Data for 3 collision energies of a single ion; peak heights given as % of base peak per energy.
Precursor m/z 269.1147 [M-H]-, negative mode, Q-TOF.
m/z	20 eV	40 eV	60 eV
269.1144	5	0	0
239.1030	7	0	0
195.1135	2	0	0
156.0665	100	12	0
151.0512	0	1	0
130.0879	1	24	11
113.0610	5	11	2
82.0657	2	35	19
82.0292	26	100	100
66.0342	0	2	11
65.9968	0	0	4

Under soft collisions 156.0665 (C7H10NO3-) leads; under hard collisions 82.0292 (C4H4NO-) leads.
{"fragments": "156.0665 C7H10NO3-; 130.0879 C6H12NO2-; 113.0610 C6H9O2-; 82.0657 C5H8N-; 82.0292 C4H4NO-; 66.0342 C4H4N-", "formula": "C12H18N2O5", "smiles": "Cc1onc(CO)c1C(=O)NC(CC(C)C)C(=O)O"}
